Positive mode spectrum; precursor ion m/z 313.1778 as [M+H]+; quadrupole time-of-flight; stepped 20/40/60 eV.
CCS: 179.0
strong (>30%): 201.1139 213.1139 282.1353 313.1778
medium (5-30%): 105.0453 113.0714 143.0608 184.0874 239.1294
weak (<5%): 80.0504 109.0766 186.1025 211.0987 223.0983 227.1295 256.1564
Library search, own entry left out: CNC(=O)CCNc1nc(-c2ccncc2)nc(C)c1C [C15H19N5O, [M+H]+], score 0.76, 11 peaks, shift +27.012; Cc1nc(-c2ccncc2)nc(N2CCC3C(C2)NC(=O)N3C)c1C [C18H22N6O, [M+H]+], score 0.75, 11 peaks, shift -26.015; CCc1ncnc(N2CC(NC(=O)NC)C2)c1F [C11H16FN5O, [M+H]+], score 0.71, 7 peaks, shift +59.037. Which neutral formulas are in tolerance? C16H20N6O (+2.1 ppm), C12H28N2O5S (-4.4 ppm), C12H26ClFN4O2 (-7.4 ppm); 31 CHNOPSFCl formulas within 10 ppm. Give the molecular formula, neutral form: C16H20N6O. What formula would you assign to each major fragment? 282.1353 C15H16N5O+; 239.1294 C14H15N4+; 213.1139 C12H13N4+; 201.1139 C11H13N4+; 184.0874 C11H10N3+; 143.0608 C9H7N2+; 113.0714 C5H9N2O+; 105.0453 C6H5N2+. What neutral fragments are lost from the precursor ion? CH5N (methylamine) to 282.1353. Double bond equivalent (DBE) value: 10. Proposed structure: CNC(=O)NC1CN(c2nc(-c3ccncc3)nc(C)c2C)C1.
